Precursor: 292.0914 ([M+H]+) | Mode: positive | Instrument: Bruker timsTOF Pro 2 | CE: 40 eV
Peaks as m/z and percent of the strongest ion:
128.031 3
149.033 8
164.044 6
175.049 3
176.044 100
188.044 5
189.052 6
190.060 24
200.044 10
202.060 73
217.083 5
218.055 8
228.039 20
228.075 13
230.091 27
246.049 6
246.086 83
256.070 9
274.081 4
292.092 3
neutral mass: 291.0831
precursor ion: C11H13F3N3O3+
fragments: 246.086 C10H11F3N3O+, 202.060 C8H7F3N3+, 176.044 C6H5F3N3+
neutral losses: CH2O2 (formic acid (or H2O + CO)) to 246.086
formula: C11H12F3N3O3
rdbe: 6
groups: carboxylic acid, alcohol, piperidine, trifluoromethyl
smiles: O=C(O)C1(O)CCCN(c2ccc(C(F)(F)F)nn2)C1
